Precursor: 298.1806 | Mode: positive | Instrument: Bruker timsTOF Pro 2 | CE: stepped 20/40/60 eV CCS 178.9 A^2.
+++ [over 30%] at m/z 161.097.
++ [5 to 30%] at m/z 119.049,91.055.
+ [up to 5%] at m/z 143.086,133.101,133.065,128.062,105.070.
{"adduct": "[M+H]+", "neutral_mass": "297.1729", "precursor_ion": "C19H24NO2+", "fragments": "161.097 C11H13O+; 143.086 C11H11+; 133.065 C9H9O+; 119.049 C8H7O+; 91.055 C7H7+", "diagnostic_ions": "91.055 = benzyl/tropylium", "formula": "C19H23NO2", "rdbe": "9", "groups": "alcohol, secondary amine, benzene ring", "smiles": "C(NCc1ccccc1CO)c1ccc2c(c1)CC(C)(C)O2", "name": "[2-({[(2,2-dimethyl-2,3-dihydro-1-benzofuran-5-yl)methyl]amino}methyl)phenyl]methanol"}
